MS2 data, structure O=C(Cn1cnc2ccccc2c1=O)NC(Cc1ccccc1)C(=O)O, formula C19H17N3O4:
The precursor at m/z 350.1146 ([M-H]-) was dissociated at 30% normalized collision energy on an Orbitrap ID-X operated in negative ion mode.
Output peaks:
ProductMz	41.9979	145.0395	147.0439	159.0551	164.0703	177.0656	202.0606	249.1018	263.1170	350.1122
Rel. Int.	28	89	9	100	32	4	3	2	5	3
